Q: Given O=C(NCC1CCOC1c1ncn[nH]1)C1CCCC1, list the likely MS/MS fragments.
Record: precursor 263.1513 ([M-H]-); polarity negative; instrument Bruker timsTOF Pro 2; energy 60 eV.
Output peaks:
167.0934 8 C7H11N4O-
137.0839 3 C6H9N4-
121.0649 11 C8H9O-
120.0569 10 C6H6N3-
118.0412 3 C6H4N3-
112.0765 18 C6H10NO-
108.0567 100 C5H6N3-
107.0485 11 C7H7O-
96.0205 21 C3H2N3O-
92.0493 2 C6H6N-
82.0408 10 C3H4N3-
81.0337 3 C5H5O-
Ion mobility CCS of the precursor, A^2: 163.8
